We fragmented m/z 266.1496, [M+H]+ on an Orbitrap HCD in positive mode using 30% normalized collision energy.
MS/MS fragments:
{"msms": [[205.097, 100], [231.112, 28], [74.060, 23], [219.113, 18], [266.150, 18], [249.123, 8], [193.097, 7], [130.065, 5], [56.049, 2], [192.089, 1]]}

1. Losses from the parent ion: H3N (ammonia) to 249.123
2. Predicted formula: C13H19N3O3
3. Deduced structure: NCC(O)CNc1ccc(N2CCOCC2=O)cc1
